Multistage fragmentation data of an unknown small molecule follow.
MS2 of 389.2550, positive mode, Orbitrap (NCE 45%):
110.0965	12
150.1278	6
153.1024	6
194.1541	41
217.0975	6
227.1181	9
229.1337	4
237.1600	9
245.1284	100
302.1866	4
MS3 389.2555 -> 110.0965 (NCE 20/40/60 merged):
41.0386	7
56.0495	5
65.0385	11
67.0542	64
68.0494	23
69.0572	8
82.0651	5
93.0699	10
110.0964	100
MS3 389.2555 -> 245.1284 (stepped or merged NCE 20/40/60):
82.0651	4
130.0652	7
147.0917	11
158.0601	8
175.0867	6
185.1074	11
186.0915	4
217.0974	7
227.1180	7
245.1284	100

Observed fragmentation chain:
C21H33N4O3+ -(C14H21N3O3)-> C7H12N+
C21H33N4O3+ -(C7H16N2O)-> C14H17N2O2+
ADDUCT: [M+H]+
FORMULA: C21H32N4O3
SMILES: CC(=O)Nc1ccc(C(=O)NCCCN2CCOCC2)c(N2CCCCC2)c1
NAME: 4-ACETAMIDO-N-[3-(MORPHOLIN-4-YL)PROPYL]-2-(PIPERIDIN-1-YL)BENZAMIDE
